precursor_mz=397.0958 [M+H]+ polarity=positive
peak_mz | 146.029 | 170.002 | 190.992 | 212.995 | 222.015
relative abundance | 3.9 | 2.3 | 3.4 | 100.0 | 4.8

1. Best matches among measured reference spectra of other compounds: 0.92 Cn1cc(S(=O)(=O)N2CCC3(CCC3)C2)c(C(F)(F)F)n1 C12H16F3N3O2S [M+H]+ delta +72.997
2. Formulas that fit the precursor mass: C12H21F4N2O4PS (-2.7 ppm), C17H15F3N4O2S (+4.4 ppm), C16H17FN4O5S (-4.7 ppm), C10H18ClF4N6O2P (+8.0 ppm); 208 CHNOPSFCl formulas within 10 ppm
3. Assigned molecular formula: C17H15F3N4O2S
4. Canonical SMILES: Cn1cc(S(=O)(=O)N2CC=C(c3ccc(C#N)cc3)CC2)c(C(F)(F)F)n1
5. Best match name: 4-(1-{[1-methyl-3-(trifluoromethyl)-1H-pyrazol-4-yl]sulfonyl}-1,2,3,6-tetrahydropyridin-4-yl)benzonitrile
6. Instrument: Bruker timsTOF Pro 2
7. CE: 40 eV
